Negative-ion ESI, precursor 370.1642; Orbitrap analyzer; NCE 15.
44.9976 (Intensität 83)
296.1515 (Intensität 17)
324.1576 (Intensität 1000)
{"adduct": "[M+HCOO]-", "neutral_mass": "325.1651", "formula": "C16H19N7O", "precursor_ion": "C17H20N7O3-", "smiles": "Cc1ccc(C(=O)NCCn2nc(C)cc2C)cc1-n1cnnn1", "name": "EiM08-40251"}
